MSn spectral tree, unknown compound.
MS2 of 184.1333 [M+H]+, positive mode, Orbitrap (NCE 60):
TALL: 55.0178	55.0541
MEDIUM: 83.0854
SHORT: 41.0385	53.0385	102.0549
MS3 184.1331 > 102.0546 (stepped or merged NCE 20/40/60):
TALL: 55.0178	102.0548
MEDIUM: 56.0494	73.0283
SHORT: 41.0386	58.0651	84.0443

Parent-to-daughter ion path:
C10H18NO2+ -(C6H10)-> C4H8NO2+
1. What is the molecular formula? C10H17NO2
2. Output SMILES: C1(N2CC(C(=O)O)C2)CCCCC1
